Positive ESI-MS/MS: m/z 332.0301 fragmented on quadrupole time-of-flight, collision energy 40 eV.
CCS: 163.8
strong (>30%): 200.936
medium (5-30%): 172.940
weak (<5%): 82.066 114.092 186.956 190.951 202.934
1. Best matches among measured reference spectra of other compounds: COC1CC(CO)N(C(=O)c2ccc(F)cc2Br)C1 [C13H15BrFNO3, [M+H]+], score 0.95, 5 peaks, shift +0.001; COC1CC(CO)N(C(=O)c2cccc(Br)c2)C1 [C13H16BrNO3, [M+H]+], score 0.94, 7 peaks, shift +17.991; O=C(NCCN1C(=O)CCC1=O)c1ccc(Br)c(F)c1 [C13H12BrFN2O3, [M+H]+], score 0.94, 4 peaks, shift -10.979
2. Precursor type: [M+H]+
3. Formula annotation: C13H15BrFNO3
4. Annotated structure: COC1CC(CO)N(C(=O)c2ccc(F)c(Br)c2)C1
